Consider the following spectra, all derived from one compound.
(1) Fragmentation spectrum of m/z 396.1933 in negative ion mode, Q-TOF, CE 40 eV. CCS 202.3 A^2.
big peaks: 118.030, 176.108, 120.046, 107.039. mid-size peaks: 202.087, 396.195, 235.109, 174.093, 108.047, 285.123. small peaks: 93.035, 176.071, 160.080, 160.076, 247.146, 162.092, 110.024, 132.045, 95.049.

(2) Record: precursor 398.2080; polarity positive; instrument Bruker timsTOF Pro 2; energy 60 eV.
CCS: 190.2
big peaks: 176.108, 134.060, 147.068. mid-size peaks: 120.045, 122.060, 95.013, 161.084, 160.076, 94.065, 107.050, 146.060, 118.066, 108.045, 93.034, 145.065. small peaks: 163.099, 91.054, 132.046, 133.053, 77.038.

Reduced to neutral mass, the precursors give 397.2006 from 396.1933 as [M-H]-; 397.2007 from 398.2080 as [M+H]+.
Molecular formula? C22H27N3O4
Annotated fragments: from the [M+H]+ precursor, 176.108 C11H14NO+; 147.068 C9H9NO+; 134.060 C8H8NO+; 122.060 C7H8NO+; 120.045 C7H6NO+
Assigned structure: C1CN(C(=O)c2ccco2)CCC1NC(=O)CN1CC(CC)Oc2ccccc21
